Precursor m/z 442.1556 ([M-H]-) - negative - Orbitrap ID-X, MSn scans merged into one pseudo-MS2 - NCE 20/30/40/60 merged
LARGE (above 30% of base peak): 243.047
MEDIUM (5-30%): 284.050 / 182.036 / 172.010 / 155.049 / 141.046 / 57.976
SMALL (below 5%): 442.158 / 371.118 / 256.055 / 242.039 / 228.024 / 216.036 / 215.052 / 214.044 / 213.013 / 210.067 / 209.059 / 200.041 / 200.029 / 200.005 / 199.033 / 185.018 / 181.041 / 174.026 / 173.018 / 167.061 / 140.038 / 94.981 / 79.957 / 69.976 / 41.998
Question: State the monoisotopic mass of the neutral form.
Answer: 443.1627
Question: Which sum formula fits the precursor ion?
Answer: C21H24N5O4S-
Question: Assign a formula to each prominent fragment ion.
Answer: 284.050 C14H10N3O2S-, 182.036 C10H4N3O-, 57.976 CNS-
Question: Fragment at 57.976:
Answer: CNS-
Question: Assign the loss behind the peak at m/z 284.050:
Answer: C7H14N2O2
Question: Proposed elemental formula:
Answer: C21H25N5O4S
Question: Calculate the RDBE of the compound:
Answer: 12
Question: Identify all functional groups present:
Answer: amide; carbamate; thioether; benzene ring; indole; piperazine; pyrimidine
Question: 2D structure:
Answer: CCOC(=O)N1CCN(C(=O)CSc2nc3c([nH]c4ccccc43)c(=O)n2CC)CC1
